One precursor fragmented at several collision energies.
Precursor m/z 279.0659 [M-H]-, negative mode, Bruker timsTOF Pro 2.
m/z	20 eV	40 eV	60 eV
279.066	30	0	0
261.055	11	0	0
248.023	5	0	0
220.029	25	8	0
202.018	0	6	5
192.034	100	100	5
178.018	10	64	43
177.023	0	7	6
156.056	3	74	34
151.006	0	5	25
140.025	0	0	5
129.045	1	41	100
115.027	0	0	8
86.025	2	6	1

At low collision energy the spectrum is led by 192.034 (C9H7ClN3-); at high energy, 129.045 (C8H5N2-) takes over.
Which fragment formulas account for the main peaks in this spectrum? 261.055 C12H10ClN4O-, 220.029 C10H7ClN3O-, 192.034 C9H7ClN3-, 178.018 C8H5ClN3-, 156.056 C9H6N3-, 129.045 C8H5N2-
From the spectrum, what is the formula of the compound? C12H13ClN4O2
Structure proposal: CNC(=O)C(O)CNc1ccc2cc(Cl)cnc2n1
Substance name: 3-[(6-chloro-1,8-naphthyridin-2-yl)amino]-2-hydroxy-N-methylpropanamide
